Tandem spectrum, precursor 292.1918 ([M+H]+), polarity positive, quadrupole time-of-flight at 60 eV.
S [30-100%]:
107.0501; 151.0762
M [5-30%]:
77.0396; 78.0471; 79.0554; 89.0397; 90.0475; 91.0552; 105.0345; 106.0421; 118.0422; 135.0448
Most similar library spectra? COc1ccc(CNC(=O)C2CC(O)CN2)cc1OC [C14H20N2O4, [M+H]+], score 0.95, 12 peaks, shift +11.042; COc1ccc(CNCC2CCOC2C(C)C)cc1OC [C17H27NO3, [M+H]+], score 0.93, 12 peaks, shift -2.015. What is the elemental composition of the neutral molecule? C17H25NO3. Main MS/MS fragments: 151.0762 C9H11O2+, 135.0448 C8H7O2+, 107.0501 C7H7O+. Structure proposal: COc1ccc(CN2CCOC3(CCCC3)C2)cc1OC.
